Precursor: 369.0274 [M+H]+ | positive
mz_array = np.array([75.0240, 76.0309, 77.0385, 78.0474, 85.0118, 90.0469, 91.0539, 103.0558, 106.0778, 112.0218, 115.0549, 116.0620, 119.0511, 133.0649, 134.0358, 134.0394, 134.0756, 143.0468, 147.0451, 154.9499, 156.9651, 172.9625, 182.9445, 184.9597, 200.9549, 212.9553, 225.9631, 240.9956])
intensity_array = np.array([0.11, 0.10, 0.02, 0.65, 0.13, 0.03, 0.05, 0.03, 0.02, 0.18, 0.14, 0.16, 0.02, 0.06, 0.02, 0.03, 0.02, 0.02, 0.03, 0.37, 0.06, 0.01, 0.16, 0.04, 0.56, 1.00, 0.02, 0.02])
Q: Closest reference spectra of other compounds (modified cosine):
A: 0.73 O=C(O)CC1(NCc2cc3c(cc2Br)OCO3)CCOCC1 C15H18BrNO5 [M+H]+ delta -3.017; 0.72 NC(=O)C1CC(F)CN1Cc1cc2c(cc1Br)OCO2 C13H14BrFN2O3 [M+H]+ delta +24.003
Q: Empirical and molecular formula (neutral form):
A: C15H17BrN2O2S
Q: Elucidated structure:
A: c1(CNCc2cc(Br)c3c(c2)OCCCO3)scnc1C
Q: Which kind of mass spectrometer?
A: Bruker timsTOF Pro 2
Q: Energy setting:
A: 60 eV
Q: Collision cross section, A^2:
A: 181.7
